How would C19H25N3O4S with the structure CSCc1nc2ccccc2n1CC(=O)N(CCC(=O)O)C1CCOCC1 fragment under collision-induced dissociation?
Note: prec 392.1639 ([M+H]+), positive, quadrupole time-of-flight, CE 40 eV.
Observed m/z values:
mz	RA	assignment
260.1034	100	C13H14N3O3+
172.0882	47
145.0767	40	C9H9N2+
344.1617	34	C18H22N3O4+
188.0827	34
392.1650	32	C19H26N3O4S+
200.0827	26	C11H10N3O+
314.1504	23	C17H20N3O3+
262.1194	22	C13H16N3O3+
146.0841	21	C9H10N2+
131.0612	18	C8H7N2+
185.1080	17
272.1041	14	C14H14N3O3+
242.0933	12	C13H12N3O2+
83.0501	12	C5H7O+
215.1187	6
171.0564	5	C10H7N2O+
272.1401	5	C15H18N3O2+
189.0665	5
216.1155	5
